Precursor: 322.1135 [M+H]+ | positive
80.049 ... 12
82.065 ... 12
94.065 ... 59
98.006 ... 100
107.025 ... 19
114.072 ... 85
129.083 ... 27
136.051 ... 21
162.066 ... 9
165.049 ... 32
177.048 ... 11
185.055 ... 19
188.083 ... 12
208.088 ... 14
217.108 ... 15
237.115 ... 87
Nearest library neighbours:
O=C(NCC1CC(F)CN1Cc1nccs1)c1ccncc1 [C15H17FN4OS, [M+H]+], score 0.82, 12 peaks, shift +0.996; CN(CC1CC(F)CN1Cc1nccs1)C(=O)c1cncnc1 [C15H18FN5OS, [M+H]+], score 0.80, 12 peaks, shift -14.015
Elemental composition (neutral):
C14H16FN5OS
double_bond_equivalents:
9
Substructures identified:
amide, tertiary amine, pyrrolidine, thiazole
Predicted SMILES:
O=C(NCC1CC(F)CN1Cc1nccs1)c1ccnnc1
Which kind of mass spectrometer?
Bruker timsTOF Pro 2
CE:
40 eV
Collision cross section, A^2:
171.1
